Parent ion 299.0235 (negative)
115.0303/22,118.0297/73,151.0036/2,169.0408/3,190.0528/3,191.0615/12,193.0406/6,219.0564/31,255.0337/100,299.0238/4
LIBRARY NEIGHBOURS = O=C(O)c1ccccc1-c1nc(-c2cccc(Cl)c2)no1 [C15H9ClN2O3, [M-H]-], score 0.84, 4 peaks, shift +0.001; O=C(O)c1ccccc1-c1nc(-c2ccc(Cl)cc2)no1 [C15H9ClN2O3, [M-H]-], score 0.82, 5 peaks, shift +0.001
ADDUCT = [M-H]-
FORMULA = C15H9ClN2O3
PRECURSOR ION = C15H8ClN2O3-
FRAGMENTS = 255.0337 C14H8ClN2O-, 219.0564 C14H7N2O-, 115.0303 C7H3N2-
NEUTRAL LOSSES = CO2 (carbon dioxide) to 255.0337
SMILES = O=C(O)c1ccccc1-c1nc(-c2ccccc2Cl)no1
NAME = 2-[3-(2-chlorophenyl)-1,2,4-oxadiazol-5-yl]benzoic acid
INSTRUMENT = Bruker timsTOF Pro 2
COLLISION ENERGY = stepped 20/40/60 eV
CCS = 171.2
